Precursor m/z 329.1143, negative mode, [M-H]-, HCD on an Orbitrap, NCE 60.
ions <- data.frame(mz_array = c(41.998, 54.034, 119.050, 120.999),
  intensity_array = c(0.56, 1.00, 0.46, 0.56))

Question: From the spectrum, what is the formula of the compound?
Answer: C17H18N2O5
